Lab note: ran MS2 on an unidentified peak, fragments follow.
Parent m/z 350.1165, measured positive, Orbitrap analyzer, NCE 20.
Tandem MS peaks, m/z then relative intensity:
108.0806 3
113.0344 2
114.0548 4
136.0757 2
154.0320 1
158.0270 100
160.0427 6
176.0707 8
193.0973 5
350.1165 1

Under [M+H]+, neutral M equals 350.1165 - 1.0073 = 349.1092 Da.
Elemental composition C16H19N3O4S (-1.2 ppm, RDBE 9), picked from 43 formulas within 5 ppm.
Annotated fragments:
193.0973 C10H13N2O2+, loss of C6H7NO2S
176.0707 C10H10NO2+, loss of C6H10N2O2S
160.0427 C6H10NO2S+, loss of C10H10N2O2
158.0270 C6H8NO2S+, loss of C10H12N2O2
114.0548 C5H8NO2+, loss of C11H12N2O2S
Likely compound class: Amino acids, peptides, and analogues
The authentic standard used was cephradine, C16H19N3O4S, SMILES CC1=C(C(=O)O)N2C(=O)C(NC(=O)C(N)C3=CCC=CC3)C2SC1.
